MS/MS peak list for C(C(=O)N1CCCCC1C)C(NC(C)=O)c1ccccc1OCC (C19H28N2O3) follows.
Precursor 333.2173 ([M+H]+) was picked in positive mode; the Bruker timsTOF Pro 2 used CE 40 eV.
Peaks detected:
strong (>30%): 98.0970 [C6H12N+] 126.0918 [C7H12NO+] 147.0448 [C9H7O2+] 150.0921 [C9H12NO+]
medium (5-30%): 83.0861 [C6H11+] 100.1125 [C6H14N+] 192.1026 [C11H14NO2+]
weak (<5%): 122.0605 [C7H8NO+]
CCS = 180.9
